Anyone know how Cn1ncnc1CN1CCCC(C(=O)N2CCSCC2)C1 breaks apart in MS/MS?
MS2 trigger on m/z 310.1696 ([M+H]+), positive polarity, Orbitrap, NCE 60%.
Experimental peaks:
x = [81.0334,96.0807,98.0963,116.0528,124.0756,126.0912,184.0792,227.1214]
y = [10,17,42,35,11,30,40,100]
label = ["C5H5O+","C6H10N+","C6H12N+","C5H10NS+","C7H10NO+","C7H12NO+","C9H14NOS+","C11H19N2OS+"]
